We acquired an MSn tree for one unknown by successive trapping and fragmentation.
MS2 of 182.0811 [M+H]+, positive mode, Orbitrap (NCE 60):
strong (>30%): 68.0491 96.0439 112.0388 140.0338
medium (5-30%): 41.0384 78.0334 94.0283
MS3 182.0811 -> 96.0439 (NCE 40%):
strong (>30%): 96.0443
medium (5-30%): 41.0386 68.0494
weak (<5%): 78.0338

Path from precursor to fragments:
C9H12NO3+ -(C4H6O2)-> C5H6NO+
1. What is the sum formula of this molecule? C9H11NO3
2. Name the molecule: 5-Isopropoxynicotinic acid
3. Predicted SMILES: CC(C)Oc1cncc(C(=O)O)c1
